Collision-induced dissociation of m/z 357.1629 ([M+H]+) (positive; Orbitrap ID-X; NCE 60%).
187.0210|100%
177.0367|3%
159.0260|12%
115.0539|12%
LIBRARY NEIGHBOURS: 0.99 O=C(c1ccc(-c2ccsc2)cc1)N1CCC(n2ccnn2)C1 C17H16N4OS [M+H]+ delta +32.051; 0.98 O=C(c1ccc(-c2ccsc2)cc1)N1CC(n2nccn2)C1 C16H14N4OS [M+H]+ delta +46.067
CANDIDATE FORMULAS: C12H20N8O5 (-0.1 ppm), C20H24N2O2S (-0.6 ppm), C20H21F5 (-2.0 ppm); 31 CHNOPSFCl formulas within 5 ppm
FORMULA: C20H24N2O2S
FRAGMENTS: 187.0210 C11H7OS+; 159.0260 C10H7S+
RDBE: 10
SMILES: O1CCC(N2CCCN(C(=O)c3ccc(-c4ccsc4)cc3)CC2)C1
